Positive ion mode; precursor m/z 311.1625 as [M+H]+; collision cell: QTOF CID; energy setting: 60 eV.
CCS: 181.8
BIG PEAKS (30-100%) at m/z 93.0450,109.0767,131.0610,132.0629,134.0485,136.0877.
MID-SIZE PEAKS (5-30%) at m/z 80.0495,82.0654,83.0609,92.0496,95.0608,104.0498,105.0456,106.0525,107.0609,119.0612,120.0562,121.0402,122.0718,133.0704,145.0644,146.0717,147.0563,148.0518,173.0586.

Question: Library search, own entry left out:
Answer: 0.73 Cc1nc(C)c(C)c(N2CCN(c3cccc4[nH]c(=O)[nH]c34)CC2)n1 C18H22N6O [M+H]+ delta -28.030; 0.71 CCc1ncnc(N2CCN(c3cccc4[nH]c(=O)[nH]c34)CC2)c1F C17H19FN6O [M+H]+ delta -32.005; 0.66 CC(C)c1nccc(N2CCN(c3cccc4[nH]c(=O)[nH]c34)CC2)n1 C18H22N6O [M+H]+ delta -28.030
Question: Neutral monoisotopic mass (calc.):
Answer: 310.1542
Question: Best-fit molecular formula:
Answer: C16H18N6O
Question: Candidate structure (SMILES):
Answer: N1(c2ncncc2C)CCN(c2cccc3[nH]c(=O)[nH]c23)CC1
